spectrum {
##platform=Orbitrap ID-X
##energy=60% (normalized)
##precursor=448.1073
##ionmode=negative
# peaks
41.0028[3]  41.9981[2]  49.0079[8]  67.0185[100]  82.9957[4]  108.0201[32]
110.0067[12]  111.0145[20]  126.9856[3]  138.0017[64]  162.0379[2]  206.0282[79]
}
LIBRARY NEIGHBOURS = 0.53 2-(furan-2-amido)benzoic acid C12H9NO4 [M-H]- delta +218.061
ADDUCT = [M-H]-
FORMULA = C22H19N5O4S
FRAGMENTS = 206.0282 C10H8NO2S-; 138.0017 C6H4NOS-; 111.0145 C5H5NS-; 110.0067 C5H4NS-; 108.0201 C4H2N3O-; 67.0185 C4H3O-; 49.0079 C4H-
SMILES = C(NC(=O)c1sc(NC(=O)c2ccco2)cc1C)(C(=O)Nc1cn[nH]c1)c1ccccc1
